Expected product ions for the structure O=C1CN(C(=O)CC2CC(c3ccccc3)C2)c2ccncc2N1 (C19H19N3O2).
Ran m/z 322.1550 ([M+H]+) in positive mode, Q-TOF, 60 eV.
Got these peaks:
strong (>30%): 91.0546 122.0721 150.0671
medium (5-30%): 94.0533 95.0608 120.0566 132.0561
weak (<5%): 121.0638
